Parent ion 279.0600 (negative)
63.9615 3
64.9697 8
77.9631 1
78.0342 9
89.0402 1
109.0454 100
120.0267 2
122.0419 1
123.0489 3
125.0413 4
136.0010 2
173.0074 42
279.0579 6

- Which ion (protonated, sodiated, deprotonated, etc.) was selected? [M-H]-
- What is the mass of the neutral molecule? 280.0682
- Formula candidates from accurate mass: C7H16Cl2F2N4O (+1.3 ppm), C13H13FN2O2S (-3.2 ppm), C12H18ClFO2S (-9.7 ppm); 45 CHNOPSFCl formulas within 10 ppm
- Assigned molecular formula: C13H13FN2O2S
- Write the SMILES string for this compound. Cc1cc(S(=O)(=O)NCc2cccnc2)ccc1F
- What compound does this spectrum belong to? 4-fluoro-3-methyl-N-[(pyridin-3-yl)methyl]benzene-1-sulfonamide
- Instrument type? Bruker timsTOF Pro 2
- Energy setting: 40 eV
- CCS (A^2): 164.0
